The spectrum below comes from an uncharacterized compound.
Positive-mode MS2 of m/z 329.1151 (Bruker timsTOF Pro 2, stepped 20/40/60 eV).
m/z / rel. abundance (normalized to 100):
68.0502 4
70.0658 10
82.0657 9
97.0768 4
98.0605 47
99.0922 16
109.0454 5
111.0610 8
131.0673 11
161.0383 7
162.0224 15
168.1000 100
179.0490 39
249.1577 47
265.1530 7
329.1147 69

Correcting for [M+H]+, the parent compound comes out at 329.1151 - 1.0073 = 328.1078 Da.
10 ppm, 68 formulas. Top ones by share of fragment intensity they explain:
C9H21ClN6O3S -1.9 ppm, 96%
C12H19F3N2O3S +3.0 ppm, 100%
C10H16N8O3S +3.7 ppm, 96%
The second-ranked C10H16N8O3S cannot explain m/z 111.0610, whereas C12H19F3N2O3S assigns it as C7H8F+.
C12H19F3N2O3S (+3.0 ppm, RDBE 3) gives the best fit to the product ions.
Annotated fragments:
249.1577 C12H20F3N2+, loss of O3S
179.0490 C5H11N2O3S+, loss of C7H9F3
168.1000 C7H13F3N+, loss of C5H7NO3S
162.0224 C5H8NO3S+, loss of C7H12F3N
98.0605 C5H8NO+, loss of C7H12F3NO2S
What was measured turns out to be CN1CCC(C(=O)NC2(C(F)(F)F)CCCCC2)S1(=O)=O, i.e. C12H19F3N2O3S.
